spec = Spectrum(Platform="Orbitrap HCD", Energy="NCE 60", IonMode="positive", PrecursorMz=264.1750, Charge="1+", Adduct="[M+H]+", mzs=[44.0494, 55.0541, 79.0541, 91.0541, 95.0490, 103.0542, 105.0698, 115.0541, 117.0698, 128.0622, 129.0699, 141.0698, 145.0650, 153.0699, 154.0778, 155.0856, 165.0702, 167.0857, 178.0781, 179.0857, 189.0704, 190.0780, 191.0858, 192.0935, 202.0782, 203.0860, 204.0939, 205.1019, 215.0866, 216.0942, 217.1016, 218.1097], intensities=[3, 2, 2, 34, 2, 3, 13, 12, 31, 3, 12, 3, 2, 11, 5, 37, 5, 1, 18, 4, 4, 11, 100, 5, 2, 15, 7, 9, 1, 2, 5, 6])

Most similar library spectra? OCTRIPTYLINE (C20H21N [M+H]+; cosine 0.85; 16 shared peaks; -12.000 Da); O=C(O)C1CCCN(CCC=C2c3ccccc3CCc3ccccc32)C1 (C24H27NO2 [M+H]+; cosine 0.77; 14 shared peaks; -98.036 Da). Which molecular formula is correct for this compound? C19H21N. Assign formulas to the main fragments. 191.0858 C15H11+; 155.0856 C12H11+; 91.0541 C7H7+. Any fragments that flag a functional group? 91.0541 = benzyl/tropylium. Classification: Benzenoids / Dibenzocycloheptenes. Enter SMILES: c1cccc2c1C(CCCNC)c1ccccc1C=C2. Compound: protriptyline.
